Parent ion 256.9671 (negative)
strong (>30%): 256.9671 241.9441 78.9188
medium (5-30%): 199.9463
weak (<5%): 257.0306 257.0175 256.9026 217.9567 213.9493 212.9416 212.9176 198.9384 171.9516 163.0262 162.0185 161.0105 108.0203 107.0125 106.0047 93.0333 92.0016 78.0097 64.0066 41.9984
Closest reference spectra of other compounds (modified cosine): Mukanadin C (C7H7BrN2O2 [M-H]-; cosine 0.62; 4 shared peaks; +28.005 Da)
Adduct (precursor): [M-H]-
Neutral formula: C7H7BrN4O2
Exercise: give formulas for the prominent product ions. 241.9441 C6H3BrN4O2-, 78.9188 Br-
Any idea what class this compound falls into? Organoheterocyclic compounds > Imidazopyrimidines > Purines and purine derivatives
What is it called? 8-Bromotheophylline
Give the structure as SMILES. Cn1c(=O)c2[nH]c(Br)nc2n(C)c1=O
MS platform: Orbitrap ID-X
Which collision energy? NCE 20/45/60 merged
